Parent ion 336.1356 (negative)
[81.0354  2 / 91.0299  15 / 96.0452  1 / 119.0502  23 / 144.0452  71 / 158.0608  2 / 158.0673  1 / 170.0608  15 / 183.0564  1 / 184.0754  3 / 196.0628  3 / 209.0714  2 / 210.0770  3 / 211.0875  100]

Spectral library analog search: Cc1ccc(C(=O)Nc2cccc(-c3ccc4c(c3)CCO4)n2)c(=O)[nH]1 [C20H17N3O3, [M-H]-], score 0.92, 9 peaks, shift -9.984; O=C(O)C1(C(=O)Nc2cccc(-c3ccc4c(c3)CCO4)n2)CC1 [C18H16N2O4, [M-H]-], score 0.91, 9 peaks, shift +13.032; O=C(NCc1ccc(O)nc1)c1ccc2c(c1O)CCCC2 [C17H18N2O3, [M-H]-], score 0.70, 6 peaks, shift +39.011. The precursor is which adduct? [M-H]-. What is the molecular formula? C19H19N3O3. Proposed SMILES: O=C1CCCC(C(=O)Nc2cccc(-c3ccc4c(c3)CCO4)n2)N1. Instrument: Bruker timsTOF Pro 2. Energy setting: 60 eV. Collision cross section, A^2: 191.8.
